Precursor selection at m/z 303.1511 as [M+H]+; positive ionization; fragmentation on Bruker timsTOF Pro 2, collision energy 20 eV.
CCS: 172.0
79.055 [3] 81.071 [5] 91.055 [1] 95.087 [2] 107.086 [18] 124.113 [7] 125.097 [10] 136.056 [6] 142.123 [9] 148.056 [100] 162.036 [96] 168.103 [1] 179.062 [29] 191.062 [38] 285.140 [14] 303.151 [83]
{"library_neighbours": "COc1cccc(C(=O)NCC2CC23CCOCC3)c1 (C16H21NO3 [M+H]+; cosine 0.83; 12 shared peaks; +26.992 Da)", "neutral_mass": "302.1431", "candidate_formulas": "C17H19FN2O2 (+2.5 ppm), C9H23FN4O4S (+4.7 ppm), C9H24ClFN6S (-5.8 ppm), C12H25F2O4P (-6.7 ppm), C11H24ClFN2O4 (+9.8 ppm); 30 CHNOPSFCl formulas within 10 ppm", "formula": "C17H19FN2O2", "fragments": "285.140 C17H18FN2O+; 191.062 C10H8FN2O+; 179.062 C9H8FN2O+; 162.036 C9H5FNO+; 125.097 C8H13O+", "smiles": "O=C(NCC12CCCC1OCC2)c1cc2c(F)cccc2[nH]1", "name": "rac-N-{[(3aR,6aR)-hexahydro-2H-cyclopenta[b]furan-3a-yl]methyl}-4-fluoro-1H-indole-2-carboxamide"}
